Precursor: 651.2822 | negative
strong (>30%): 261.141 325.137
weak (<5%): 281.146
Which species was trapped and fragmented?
[2M-H]-
Neutral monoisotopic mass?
326.1442
Determine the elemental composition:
C16H20F2N2O3
Q: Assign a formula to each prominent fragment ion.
325.137 C16H19F2N2O3-; 261.141 C15H18FN2O-
Structure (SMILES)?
CN(C)CCN(CC(=O)O)C(=O)C1CC1c1cccc(F)c1F
Instrument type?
Bruker timsTOF Pro 2
Which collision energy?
40 eV
CCS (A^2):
244.8
